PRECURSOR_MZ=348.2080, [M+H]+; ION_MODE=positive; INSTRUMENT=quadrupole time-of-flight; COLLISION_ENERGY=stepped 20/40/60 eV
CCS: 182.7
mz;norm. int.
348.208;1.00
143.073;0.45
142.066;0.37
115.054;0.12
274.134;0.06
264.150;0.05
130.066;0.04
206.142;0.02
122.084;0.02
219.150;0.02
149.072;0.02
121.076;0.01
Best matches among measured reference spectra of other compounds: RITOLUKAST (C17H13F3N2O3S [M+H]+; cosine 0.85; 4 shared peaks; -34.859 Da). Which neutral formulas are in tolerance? C22H25N3O (+2.8 ppm), C17H31FNO3P (-5.3 ppm), C18H31ClFNO2 (-5.8 ppm); 26 CHNOPSFCl formulas within 10 ppm. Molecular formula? C22H25N3O. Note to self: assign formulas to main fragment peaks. 274.134 C18H16N3+; 264.150 C17H18N3+; 143.073 C10H9N+; 142.066 C10H8N+; 130.066 C9H8N+. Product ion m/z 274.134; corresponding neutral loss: C4H10O. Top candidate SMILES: Cc1ccc(NCc2cnc3ccccc3c2)cc1NC(=O)C(C)(C)C.
